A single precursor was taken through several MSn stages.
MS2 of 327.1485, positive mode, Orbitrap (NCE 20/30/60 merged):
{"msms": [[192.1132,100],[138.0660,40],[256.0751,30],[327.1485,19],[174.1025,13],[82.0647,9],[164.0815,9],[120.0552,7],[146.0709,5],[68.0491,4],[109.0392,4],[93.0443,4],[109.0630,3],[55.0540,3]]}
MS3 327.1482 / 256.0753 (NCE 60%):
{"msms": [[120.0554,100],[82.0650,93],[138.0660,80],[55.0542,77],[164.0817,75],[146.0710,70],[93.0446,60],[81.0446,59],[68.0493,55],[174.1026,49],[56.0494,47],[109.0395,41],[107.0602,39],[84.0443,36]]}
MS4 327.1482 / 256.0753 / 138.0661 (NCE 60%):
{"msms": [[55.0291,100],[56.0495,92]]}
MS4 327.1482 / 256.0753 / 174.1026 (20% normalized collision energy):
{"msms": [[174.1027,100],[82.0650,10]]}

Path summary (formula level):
C14H23N4O3S+, minus C4H9N gives C10H14N3O3S+, minus C4H6O2S gives C6H8N3O+
C14H23N4O3S+, minus C4H9N gives C10H14N3O3S+, minus H2O3S gives C10H12N3+
Adduct	[M+H]+
Formula	C14H22N4O3S
Smiles	O=S(=O)(C1CCN(c2nccc(CO)n2)CC1)N1CCCC1
